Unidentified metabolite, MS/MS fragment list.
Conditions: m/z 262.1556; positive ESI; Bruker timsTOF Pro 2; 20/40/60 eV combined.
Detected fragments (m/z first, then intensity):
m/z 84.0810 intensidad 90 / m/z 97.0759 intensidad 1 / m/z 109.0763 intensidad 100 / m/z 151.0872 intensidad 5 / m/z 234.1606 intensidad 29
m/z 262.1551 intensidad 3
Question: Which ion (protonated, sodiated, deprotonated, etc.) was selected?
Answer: [M+H-H2O]+
Question: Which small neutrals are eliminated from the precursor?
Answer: CO (carbon monoxide) to 234.1606
Question: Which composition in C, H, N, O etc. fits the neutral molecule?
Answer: C14H21N3O3
Question: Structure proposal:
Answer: c1(NC(=O)CC2CCOC2)cc(C2CCOCC2)[nH]n1
